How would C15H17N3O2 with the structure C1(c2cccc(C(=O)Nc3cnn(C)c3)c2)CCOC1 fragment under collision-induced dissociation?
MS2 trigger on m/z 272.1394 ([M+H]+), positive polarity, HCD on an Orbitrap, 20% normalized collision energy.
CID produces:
+++, >30%: m/z 272.1396 [C15H18N3O2+]
++, 5-30%: m/z 124.0506 [C5H6N3O+]; 131.0856 [C10H11+]; 157.0648 [C11H9O+]; 175.0756 [C11H11O2+]; 242.1290 [C14H16N3O+]; 254.1290 [C15H16N3O+]
+, <5%: m/z 96.0557 [C4H6N3+]
